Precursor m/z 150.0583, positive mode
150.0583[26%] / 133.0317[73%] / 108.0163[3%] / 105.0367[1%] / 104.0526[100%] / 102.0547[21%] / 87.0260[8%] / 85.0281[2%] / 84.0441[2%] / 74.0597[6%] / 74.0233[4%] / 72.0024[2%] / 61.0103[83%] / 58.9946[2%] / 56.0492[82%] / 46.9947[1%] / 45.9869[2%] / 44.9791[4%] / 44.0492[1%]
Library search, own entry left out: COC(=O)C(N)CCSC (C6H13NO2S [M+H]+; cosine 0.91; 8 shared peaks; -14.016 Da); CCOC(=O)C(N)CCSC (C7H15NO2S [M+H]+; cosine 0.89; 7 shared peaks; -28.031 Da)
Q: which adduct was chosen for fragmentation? [M+H]+
Formulas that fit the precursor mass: C5H11NO2S (-0.2 ppm), C3H5F2N5 (-1.9 ppm)
Formula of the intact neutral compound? C5H11NO2S
Note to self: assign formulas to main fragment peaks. 104.0526 C4H10NS+, 61.0103 C2H5S+, 56.0492 C3H6N+
NPClassifier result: Amino acids and Peptides; Small peptides
Which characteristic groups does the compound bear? carboxylic acid; primary amine; thioether
Enter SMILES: CSCCC(N)C(=O)O
Name: methionine
Which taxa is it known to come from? Caenorhabditis elegans, Homo sapiens, Escherichia coli, among others
Instrument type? Orbitrap ID-X
Energy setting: NCE 15/20/60 merged
